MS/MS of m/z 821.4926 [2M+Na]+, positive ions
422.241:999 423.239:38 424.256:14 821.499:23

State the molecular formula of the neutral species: C23H33N3O3. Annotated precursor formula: C46H66N6NaO6+. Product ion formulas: 422.241 C23H33N3NaO3+. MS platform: Bruker timsTOF Pro 2. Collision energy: 20 eV. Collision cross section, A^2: 286.3.
